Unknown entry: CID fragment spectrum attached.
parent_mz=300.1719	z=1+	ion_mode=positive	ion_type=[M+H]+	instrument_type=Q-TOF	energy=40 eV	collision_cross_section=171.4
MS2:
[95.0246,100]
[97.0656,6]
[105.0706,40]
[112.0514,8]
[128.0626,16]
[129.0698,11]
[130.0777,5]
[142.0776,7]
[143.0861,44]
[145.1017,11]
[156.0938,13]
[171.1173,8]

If [M+H]+ is correct, the neutral compound is 300.1719 - 1.0073 = 299.1646 Da.
The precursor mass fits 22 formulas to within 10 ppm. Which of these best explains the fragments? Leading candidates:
C14H22FN3O3 +0.3 ppm, 77%
C17H21N3O2 +4.2 ppm, 100%
C14H25N3O2S -7.1 ppm, 63%
C10H18FN9O +9.3 ppm, 100%
Tied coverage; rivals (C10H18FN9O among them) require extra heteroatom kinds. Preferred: C17H21N3O2, +4.2 ppm, RDBE 9.
Observed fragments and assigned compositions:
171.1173 C13H15+, loss of C4H7N3O2
156.0938 C12H12+, loss of C5H10N3O2
145.1017 C11H13+, loss of C6H9N3O2
143.0861 C11H11+, loss of C6H11N3O2
129.0698 C10H9+, loss of C7H13N3O2
128.0626 C10H8+, loss of C7H14N3O2
112.0514 C4H6N3O+, loss of C13H16O
105.0706 C8H9+, loss of C9H13N3O2
95.0246 C4H3N2O+, loss of C13H19NO
Formula C17H21N3O2 - structure Cc1ccccc1C1(CNC(=O)c2cn[nH]c2)CCOCC1.
